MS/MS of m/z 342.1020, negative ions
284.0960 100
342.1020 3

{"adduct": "[M-H]-", "neutral_mass": "343.1090", "formula": "C15H21NO6S", "groups": "carboxylic acid; sulfonamide; benzene ring", "smiles": "CN(CC1CCOCC1)S(=O)(=O)c1ccc(OCC(=O)O)cc1", "instrument": "Orbitrap ID-X", "collision_energy": "20% (normalized)"}
